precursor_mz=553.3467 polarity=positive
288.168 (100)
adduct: [2M+Na]+
formula: C14H23N3O2
instrument: Bruker timsTOF Pro 2
collision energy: 20/40/60 eV combined
ccs: 238.8
